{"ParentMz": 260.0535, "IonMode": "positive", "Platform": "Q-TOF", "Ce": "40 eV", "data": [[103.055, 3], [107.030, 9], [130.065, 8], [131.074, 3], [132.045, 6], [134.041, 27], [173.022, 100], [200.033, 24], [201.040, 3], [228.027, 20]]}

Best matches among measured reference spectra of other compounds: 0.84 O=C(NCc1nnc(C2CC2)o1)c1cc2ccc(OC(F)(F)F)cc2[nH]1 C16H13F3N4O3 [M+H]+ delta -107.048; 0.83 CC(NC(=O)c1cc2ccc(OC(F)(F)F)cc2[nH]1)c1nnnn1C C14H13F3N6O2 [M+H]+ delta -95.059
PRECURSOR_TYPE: [M+H]+
Neutral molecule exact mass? 259.0456
What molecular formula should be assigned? C11H8F3NO3
Deduce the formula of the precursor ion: C11H9F3NO3+
Fragment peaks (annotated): 228.027 C10H5F3NO2+; 200.033 C9H5F3NO+; 130.065 C9H8N+
Top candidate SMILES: COC(=O)c1cc2c(OC(F)(F)F)cccc2[nH]1
